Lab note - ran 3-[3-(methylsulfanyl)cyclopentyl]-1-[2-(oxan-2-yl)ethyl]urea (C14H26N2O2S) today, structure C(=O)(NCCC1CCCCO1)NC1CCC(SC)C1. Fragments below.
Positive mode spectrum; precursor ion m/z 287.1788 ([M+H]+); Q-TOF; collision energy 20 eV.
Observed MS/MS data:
Product m/z:
287.1796, 239.1760, 156.1025, 132.0848, 130.1233, 115.0580, 113.0966, 111.0809, 95.0861
intensity:
61, 5, 19, 73, 100, 12, 6, 6, 4
